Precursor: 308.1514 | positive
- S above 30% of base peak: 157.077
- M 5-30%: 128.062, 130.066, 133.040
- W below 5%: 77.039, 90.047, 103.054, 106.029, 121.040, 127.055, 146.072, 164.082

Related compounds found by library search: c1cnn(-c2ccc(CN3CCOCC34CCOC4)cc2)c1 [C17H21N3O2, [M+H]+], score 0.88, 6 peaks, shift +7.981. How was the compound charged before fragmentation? [M+H]+. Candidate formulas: C14H26FNOS2 (+0.5 ppm), C9H19ClFN9 (+1.7 ppm), C17H17N5O (+2.6 ppm); 24 CHNOPSFCl formulas within 10 ppm. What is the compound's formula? C17H17N5O. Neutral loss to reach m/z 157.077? C7H9N3O. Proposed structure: CNC(=O)c1cccnc1NCc1ccc(-n2cccn2)cc1. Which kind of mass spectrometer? Bruker timsTOF Pro 2. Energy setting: 40 eV. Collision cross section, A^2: 176.1.
